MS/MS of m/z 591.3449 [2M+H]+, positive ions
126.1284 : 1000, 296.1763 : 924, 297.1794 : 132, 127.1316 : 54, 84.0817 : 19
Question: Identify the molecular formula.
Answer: C18H21N3O
Question: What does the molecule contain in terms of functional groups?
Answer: tertiary amine, nitrile, benzene ring, pyridine, piperidine
Question: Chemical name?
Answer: 1-[2-(4-methylpiperidin-1-yl)ethyl]-4-oxo-1,4-dihydroquinoline-3-carbonitrile
Question: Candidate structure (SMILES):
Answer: CC1CCN(CCn2cc(C#N)c(=O)c3ccccc32)CC1
Question: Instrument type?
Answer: Bruker timsTOF Pro 2
Question: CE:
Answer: 20/40/60 eV combined
Question: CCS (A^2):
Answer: 235.7
